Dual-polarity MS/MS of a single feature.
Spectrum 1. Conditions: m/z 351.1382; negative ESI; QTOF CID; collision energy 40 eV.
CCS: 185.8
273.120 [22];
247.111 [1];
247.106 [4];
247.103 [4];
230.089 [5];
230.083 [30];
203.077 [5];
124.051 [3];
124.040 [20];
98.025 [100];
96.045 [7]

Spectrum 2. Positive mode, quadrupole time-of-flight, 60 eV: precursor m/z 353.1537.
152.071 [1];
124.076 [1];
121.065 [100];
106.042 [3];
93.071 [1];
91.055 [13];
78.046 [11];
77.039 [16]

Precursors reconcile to 352.1455 from 351.1382 as [M-H]-; 352.1464 from 353.1537 as [M+H]+.
{"formula": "C17H24N2O4S", "fragments": "from the [M-H]- precursor, 230.083 C13H12NO3-; 124.040 C6H6NO2-; 98.025 C4H4NO2-; 96.045 C5H6NO-", "smiles": "COc1ccc(CN2CC(C(=O)NC(C)CS(C)=O)CC2=O)cc1"}
